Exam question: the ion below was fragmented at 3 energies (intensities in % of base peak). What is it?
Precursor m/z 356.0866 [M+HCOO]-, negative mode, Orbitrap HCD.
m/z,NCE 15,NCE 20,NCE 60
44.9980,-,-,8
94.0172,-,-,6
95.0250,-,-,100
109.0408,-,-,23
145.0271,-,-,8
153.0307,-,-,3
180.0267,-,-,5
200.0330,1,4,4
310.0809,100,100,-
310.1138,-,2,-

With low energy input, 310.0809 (C14H11F3N3O2-) is the prominent product ion; with high energy input, 95.0250 (C4H3N2O-) is.
1. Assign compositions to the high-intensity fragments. 310.0809 C14H11F3N3O2-; 109.0408 C5H5N2O-; 95.0250 C4H3N2O-
2. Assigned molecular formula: C14H12F3N3O2
3. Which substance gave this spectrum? 2-METHOXY-N-{[4-(TRIFLUOROMETHYL)PHENYL]METHYL}PYRIMIDINE-5-CARBOXAMIDE
4. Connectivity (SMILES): COc1ncc(C(=O)NCc2ccc(C(F)(F)F)cc2)cn1
